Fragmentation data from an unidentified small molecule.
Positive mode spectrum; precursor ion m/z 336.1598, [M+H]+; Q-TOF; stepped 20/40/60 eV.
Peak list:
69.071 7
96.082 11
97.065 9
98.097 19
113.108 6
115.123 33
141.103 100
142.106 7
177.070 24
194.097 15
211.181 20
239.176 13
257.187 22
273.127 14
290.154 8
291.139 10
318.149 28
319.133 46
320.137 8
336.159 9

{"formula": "C13H25N3O5S", "smiles": "CCC(CC)(C(=O)O)C(=O)N1CCCC(CNS(N)(=O)=O)C1", "name": "2-ethyl-2-{3-[(sulfamoylamino)methyl]piperidine-1-carbonyl}butanoic acid"}
